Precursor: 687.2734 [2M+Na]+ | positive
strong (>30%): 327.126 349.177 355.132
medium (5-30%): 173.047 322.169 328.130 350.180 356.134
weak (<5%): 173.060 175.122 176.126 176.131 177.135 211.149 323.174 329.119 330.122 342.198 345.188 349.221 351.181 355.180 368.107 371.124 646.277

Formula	C15H20N6OS
Precursor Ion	C30H40N12NaO2S2+
Rdbe	9
Groups	amide, thiazole
Smiles	C(=O)(NCc1nc(-c2nn[nH]n2)cs1)C1C(C=C(C)C)C1(C)C
Instrument	Bruker timsTOF Pro 2
Collision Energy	stepped 20/40/60 eV
Ccs	253.2
